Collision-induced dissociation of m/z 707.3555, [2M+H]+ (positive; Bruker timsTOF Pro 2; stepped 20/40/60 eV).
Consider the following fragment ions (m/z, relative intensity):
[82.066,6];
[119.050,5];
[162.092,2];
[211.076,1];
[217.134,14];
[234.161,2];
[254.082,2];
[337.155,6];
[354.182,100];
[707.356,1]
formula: C20H23N3O3
groups: amide, primary amine, benzene ring, piperidine
smiles: NC(=O)c1ccccc1OCc1cccc(C(=O)N2CCC(N)CC2)c1
